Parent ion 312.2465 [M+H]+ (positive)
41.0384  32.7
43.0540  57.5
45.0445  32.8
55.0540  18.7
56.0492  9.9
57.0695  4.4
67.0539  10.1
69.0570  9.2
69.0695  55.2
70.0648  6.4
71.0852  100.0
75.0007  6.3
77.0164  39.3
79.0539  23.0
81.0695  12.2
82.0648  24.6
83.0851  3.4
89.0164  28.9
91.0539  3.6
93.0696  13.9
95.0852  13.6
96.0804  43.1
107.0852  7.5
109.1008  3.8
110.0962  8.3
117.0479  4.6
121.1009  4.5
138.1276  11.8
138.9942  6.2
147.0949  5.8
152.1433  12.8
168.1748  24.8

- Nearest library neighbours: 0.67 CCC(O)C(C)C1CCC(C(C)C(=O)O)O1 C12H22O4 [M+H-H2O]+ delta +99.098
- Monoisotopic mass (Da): 311.2395
- Candidate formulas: C9H29N9O3 (-0.4 ppm), C17H33N3S (-0.9 ppm), C14H31F2N3O2 (+2.5 ppm), C19H34ClN (+4.0 ppm)
- Formula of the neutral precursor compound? C17H33N3S
- Which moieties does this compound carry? thiol
- Can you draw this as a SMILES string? CCC(C)(C)C1CCC2(CC1)N=C(S)N(CCC(C)C)N2
- Instrument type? Orbitrap ID-X
- Which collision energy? NCE 60%
